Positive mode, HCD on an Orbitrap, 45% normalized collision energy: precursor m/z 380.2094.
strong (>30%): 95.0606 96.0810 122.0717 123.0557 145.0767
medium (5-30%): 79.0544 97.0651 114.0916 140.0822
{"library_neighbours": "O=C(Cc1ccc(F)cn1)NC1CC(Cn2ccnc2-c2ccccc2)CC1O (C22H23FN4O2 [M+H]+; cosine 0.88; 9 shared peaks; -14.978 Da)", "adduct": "[M+H]+", "neutral_mass": "379.2008", "formula": "C21H25N5O2", "fragments": "145.0767 C9H9N2+; 122.0717 C6H8N3+; 96.0810 C6H10N+", "smiles": "Cc1cc(CC(=O)NC2CC(Cn3ccnc3-c3ccccc3)CC2O)n[nH]1"}
